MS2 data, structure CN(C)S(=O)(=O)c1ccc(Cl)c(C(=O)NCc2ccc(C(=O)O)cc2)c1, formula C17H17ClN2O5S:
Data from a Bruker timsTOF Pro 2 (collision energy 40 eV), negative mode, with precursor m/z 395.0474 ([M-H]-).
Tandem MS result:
strong (>30%): 244.0541
medium (5-30%): 104.0499 110.9997 208.0762 272.0381 308.0171
weak (<5%): 64.9690 102.0350 105.0326 108.0130 120.0455 132.0452 224.0727 271.0273
